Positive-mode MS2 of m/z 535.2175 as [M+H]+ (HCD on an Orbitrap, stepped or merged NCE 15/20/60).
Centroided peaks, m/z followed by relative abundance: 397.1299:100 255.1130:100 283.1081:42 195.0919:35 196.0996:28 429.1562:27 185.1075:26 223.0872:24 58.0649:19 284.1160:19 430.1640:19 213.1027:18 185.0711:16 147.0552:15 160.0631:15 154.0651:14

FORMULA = C28H30N4O7
SMILES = COC(=O)C(CC1(OC(=O)C(C)C)c2ccccc2N2C(=O)C(C)(C)N(O)C21)n1cnc2ccccc2c1=O
